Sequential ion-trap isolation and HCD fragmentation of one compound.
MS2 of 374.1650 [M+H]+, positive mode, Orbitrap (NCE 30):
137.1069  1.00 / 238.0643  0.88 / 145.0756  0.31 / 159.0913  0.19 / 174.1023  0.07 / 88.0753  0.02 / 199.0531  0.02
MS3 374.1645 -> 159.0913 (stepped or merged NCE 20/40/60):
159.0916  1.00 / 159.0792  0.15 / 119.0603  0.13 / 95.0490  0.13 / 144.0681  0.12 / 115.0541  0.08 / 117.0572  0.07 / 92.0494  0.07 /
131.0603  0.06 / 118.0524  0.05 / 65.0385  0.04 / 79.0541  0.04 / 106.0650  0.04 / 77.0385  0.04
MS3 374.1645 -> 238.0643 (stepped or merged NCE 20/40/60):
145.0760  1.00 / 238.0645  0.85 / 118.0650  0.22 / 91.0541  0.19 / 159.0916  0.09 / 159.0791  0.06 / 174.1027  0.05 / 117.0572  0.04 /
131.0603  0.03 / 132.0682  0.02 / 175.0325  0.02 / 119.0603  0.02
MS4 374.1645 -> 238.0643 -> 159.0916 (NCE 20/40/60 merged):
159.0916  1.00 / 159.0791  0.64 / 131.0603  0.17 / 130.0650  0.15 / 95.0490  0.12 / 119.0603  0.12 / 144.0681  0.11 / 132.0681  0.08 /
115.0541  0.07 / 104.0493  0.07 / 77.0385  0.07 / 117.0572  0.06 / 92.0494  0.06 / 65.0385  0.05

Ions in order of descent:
C18H24N5O2S+ -(C8H13N3O2S)-> C10H11N2+
C18H24N5O2S+ -(C8H12N2)-> C10H12N3O2S+ -(HNO2S)-> C10H11N2+
FORMULA: C18H23N5O2S
SMILES: Cn1nc2c(c1S(=O)(=O)NCCc1nn(C)c3ccccc13)CCCC2
